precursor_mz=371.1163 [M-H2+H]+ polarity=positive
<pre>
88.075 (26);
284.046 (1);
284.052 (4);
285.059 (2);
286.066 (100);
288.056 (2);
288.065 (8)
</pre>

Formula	C18H20N4O3S
Smiles	C1COCCN1C(=O)c1c(NC(=O)c2cnccn2)sc2c1CCCC2
Instrument	Bruker timsTOF Pro 2
Collision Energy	20 eV
